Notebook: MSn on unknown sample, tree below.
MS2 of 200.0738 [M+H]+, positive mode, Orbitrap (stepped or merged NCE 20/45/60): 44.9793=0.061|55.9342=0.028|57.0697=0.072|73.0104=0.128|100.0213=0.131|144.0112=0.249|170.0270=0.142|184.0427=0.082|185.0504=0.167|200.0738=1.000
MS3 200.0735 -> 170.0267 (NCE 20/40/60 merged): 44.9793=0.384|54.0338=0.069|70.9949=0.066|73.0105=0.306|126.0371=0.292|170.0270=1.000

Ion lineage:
C9H14NO2S+ -(C2H6)-> C7H8NO2S+
{"formula": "C9H13NO2S", "smiles": "Cc1nc(C(C)(C)C)sc1C(=O)O", "name": "2-tert-butyl-4-methyl-1,3-thiazole-5-carboxylic acid"}
